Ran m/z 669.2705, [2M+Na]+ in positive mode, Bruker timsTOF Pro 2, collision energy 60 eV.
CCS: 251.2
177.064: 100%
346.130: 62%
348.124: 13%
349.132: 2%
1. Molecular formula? C16H22ClN3O2
2. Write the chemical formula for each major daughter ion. 177.064 C7H10N2NaO2+
3. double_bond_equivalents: 7
4. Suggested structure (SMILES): CC(c1cccc(Cl)c1)N(C)C(=O)NCC(=O)N1CCCC1
